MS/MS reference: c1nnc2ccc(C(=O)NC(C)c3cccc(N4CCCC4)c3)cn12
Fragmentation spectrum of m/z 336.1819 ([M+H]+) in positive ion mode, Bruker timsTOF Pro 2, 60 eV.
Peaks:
81.0452	8
93.0449	13
105.0705	3
108.0562	14
117.0580	3
118.0405	100
119.0241	3
120.0559	13
130.0655	4
132.0818	8
146.0355	17
146.0969	2
163.0620	31
172.1122	13
174.1282	9
